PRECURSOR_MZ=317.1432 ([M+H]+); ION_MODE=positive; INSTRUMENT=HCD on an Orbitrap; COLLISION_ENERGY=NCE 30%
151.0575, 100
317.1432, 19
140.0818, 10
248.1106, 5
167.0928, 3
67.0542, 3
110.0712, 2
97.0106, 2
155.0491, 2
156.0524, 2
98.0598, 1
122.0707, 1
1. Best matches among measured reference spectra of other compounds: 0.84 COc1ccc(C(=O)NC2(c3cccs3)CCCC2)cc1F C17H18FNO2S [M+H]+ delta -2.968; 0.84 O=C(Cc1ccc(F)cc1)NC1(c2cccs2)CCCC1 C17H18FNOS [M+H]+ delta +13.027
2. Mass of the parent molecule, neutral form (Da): 316.1358
3. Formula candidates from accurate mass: C16H20N4OS (+0.4 ppm), C15H22ClFN2O2 (+1.7 ppm), C11H15F3N8 (-4.0 ppm), C14H27Cl2FO2 (-4.1 ppm); 22 CHNOPSFCl formulas within 5 ppm
4. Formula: C16H20N4OS
5. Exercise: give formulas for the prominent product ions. 248.1106 C14H18NOS+, 167.0928 C7H11N4O+, 151.0575 C9H11S+
6. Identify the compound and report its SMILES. O=C(N1CC(Cn2cncn2)C1)C1(c2cccs2)CCCC1
